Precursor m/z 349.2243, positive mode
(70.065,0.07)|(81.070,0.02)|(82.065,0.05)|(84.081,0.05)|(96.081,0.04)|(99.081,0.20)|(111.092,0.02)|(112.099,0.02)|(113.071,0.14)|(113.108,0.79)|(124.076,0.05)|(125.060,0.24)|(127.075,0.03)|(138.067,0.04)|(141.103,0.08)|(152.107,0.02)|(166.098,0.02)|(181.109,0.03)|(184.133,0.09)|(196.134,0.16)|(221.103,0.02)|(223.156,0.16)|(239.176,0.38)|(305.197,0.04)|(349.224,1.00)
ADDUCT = [M+H]+
FORMULA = C18H28N4O3
FRAGMENTS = 239.176 C13H23N2O2+; 223.156 C11H19N4O+; 196.134 C11H18NO2+; 184.133 C10H18NO2+; 141.103 C7H13N2O+; 125.060 C7H9O2+; 113.108 C6H13N2+; 99.081 C6H11O+
SMILES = CC1OCCCC1C(=O)N1CCCN(Cc2noc(C3CC3)n2)CC1
NAME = 1-[(5-cyclopropyl-1,2,4-oxadiazol-3-yl)methyl]-4-(2-methyloxane-3-carbonyl)-1,4-diazepane
INSTRUMENT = Bruker timsTOF Pro 2
COLLISION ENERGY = 20/40/60 eV combined
CCS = 183.2
